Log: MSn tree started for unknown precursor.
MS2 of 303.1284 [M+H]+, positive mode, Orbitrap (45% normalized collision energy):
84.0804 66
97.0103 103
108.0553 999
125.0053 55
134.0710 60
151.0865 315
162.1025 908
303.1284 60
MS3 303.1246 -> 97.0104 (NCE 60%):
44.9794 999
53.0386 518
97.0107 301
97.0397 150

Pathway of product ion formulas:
C15H19N4OS+ -(C10H14N4O)-> C5H5S+
Formula	C15H18N4OS
Smiles	O=C(Cc1ccsc1)NCC1CCCN1c1ncccn1
